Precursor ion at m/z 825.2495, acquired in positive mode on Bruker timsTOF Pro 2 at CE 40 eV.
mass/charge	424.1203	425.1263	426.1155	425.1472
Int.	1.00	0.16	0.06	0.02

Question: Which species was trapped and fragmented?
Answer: [2M+Na]+
Question: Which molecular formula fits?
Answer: C21H21ClFN3O2
Question: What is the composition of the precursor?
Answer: C42H42Cl2F2N6NaO4+
